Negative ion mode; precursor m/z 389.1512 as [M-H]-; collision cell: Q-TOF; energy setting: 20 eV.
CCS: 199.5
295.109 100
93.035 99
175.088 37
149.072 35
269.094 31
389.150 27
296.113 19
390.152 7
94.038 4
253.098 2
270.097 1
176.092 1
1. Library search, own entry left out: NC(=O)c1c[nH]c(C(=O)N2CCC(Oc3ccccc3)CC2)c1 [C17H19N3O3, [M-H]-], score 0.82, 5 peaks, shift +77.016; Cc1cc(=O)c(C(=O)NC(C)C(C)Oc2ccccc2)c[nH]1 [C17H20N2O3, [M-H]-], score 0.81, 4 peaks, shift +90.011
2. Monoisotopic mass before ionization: 390.1580
3. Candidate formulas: C23H22N2O4 (+1.3 ppm), C19H29F2O2PS (-2.4 ppm), C26H21F3 (-2.7 ppm), C15H33Cl2N2O3P (-5.4 ppm); 124 CHNOPSFCl formulas within 10 ppm
4. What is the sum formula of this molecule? C23H22N2O4
5. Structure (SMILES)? CC(=O)Nc1ccc(NC(=O)c2ccccc2OCCOc2ccccc2)cc1
